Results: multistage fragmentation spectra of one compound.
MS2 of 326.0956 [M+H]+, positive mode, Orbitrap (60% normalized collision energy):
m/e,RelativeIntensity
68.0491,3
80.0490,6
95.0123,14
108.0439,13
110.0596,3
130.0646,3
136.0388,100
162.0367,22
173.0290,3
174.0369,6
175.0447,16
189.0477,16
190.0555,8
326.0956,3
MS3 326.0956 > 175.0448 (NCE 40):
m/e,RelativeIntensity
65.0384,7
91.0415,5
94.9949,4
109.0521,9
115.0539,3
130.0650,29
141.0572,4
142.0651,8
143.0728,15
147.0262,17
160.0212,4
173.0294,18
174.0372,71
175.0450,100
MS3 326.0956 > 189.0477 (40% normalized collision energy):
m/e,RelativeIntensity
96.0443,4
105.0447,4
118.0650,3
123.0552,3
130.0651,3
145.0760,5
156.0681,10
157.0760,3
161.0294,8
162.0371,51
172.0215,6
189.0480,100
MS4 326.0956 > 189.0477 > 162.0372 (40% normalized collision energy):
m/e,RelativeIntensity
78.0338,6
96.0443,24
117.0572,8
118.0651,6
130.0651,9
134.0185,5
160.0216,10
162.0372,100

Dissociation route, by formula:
C17H16N3O2S+ -(C7H7N2O2)-> C10H9NS+
C17H16N3O2S+ -(C7H7NO2)-> C10H9N2S+ -(CHN)-> C9H8NS+
{"formula": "C17H15N3O2S", "smiles": "COc1ccc(C(=O)NCc2ccnc(-c3cccs3)c2)cn1"}
